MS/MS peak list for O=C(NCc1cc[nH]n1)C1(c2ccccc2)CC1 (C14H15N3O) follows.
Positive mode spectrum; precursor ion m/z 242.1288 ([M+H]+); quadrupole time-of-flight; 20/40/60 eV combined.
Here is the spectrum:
INTENSE (above 30% of base peak) at m/z 117.0703 [C9H9+] 115.0546 [C9H7+] 91.0545 [C7H7+].
MODERATE (5-30%) at m/z 145.0653 [C10H9O+] 242.1289 [C14H16N3O+] 81.0450 [C4H5N2+].
FAINT (below 5%) at m/z 162.0917 [C10H12NO+] 224.1186 [C14H14N3+].
CCS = 156.4
